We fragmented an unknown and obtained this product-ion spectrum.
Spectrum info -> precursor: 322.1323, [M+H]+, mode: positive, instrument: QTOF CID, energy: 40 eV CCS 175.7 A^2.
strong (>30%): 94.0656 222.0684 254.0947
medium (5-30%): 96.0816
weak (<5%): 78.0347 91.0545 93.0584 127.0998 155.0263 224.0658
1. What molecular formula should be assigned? C16H20ClN3O2
2. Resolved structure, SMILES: COC1CC(c2ncc[nH]2)N(CCOc2cccc(Cl)c2)C1
